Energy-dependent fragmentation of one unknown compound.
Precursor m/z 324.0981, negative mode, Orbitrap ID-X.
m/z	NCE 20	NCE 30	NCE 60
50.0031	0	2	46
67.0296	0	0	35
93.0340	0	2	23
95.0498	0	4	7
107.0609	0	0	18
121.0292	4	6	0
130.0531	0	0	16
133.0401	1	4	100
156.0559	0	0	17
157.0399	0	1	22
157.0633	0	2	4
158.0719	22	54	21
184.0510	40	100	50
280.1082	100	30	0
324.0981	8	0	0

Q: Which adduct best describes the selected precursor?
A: [M-H]-
Q: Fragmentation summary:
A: 280.1082 C16H14N3O2-; 184.0510 C10H6N3O-; 158.0719 C9H8N3-; 157.0399 C9H5N2O-; 156.0559 C9H6N3-; 93.0340 C6H5O-; 67.0296 C3H3N2-; 50.0031 C3N-
Q: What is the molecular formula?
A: C17H15N3O4
Q: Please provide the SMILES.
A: Cc1ccc(CC(=O)Nc2cccc(-n3ccc(C(=O)O)n3)c2)o1
